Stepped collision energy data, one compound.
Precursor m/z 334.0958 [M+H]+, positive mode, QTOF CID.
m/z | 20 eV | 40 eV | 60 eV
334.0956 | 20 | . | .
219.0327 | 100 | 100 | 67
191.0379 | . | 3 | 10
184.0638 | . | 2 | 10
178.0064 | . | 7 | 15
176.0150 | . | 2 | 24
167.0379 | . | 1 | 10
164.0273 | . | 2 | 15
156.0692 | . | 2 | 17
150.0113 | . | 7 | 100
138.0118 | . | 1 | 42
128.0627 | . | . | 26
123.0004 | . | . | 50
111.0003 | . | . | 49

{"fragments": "219.0327 C11H8ClN2O+; 111.0003 C6H4Cl+", "formula": "C16H16ClN3O3", "smiles": "Cc1nn(-c2ccc(Cl)cc2)cc1C(=O)N1CCCC1C(=O)O"}
